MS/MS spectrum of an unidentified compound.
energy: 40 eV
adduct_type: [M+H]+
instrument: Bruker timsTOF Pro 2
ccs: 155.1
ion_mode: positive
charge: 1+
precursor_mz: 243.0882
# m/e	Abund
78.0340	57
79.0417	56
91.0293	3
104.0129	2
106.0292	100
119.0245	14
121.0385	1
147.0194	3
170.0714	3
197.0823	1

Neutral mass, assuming [M+H]+: 243.0882 - 1.0073 = 242.0809 Da.
17 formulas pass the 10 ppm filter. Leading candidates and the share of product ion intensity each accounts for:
C12H10N4O2 +2.3 ppm, 100%
C9H11FN4O3 -2.5 ppm, 99%
C10H15N2O3P -4.6 ppm, 99%
C7H11ClN8 +5.8 ppm, 98%
Product-ion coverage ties C12H10N4O2 with C9H11FN4O3; formula assigned as C12H10N4O2 (+2.3 ppm, RDBE 10).
Peak-by-peak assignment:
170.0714 C10H8N3+, loss of C2H3NO2
147.0194 C7H3N2O2+, loss of C5H8N2
119.0245 C6H3N2O+, loss of C6H8N2O
106.0292 C6H4NO+, loss of C6H7N3O
79.0417 C5H5N+, loss of C7H6N3O2
78.0340 C5H4N+, loss of C7H7N3O2
Observed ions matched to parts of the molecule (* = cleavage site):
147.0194 *C(=O)Nc1cccc(C(*)=O)n1
106.0292 *C(=O)c1ccncc1
79.0417 *c1ccncc1
78.0340 *c1ccncc1
Annotated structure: 6-(pyridine-4-amido)pyridine-2-carboxamide (C12H10N4O2), NC(=O)c1cccc(NC(=O)c2ccncc2)n1
